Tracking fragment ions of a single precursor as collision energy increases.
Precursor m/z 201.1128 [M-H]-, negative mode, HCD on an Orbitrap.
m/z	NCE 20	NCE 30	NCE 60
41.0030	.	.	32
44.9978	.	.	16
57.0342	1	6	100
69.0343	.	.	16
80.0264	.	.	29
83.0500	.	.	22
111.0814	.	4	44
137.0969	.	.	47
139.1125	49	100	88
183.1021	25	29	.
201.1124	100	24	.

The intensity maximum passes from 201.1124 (C10H17O4-) at low energy to 57.0342 (C3H5O-) at high energy.
Which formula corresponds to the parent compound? C10H18O4
Superclass/class: Lipids and lipid-like molecules > Fatty Acyls > Fatty acids and conjugates
SMILES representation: O=C(O)CCCCCCCCC(=O)O
Title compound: sebacic acid
